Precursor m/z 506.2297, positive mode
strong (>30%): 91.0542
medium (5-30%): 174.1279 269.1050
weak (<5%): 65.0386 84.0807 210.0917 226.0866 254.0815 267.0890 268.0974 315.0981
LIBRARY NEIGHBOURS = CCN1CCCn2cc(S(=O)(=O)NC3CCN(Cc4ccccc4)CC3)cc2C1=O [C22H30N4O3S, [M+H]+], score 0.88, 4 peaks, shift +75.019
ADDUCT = [M+H]+
NEUTRAL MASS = 505.2213
CANDIDATE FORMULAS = C16H34F2N7O7P (-0.2 ppm), C17H34ClF2N7O6 (-0.6 ppm), C28H31N3O6 (+2.3 ppm); 125 CHNOPSFCl formulas within 5 ppm
FORMULA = C28H31N3O6
FRAGMENTS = 269.1050 C16H15NO3+; 226.0866 C14H12NO2+; 174.1279 C12H16N+; 91.0542 C7H7+
DIAGNOSTIC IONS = 91.0542 = benzyl/tropylium, 84.0807 = tetrahydropyridinium (piperidine type)
SMILES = COC(=O)C1=C(C)NC(C)=C(C(=O)OC2CCCN(Cc3ccccc3)C2)C1c1cccc([N+](=O)[O-])c1
NAME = Benidipine
INSTRUMENT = Orbitrap ID-X
COLLISION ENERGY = 60% (normalized)
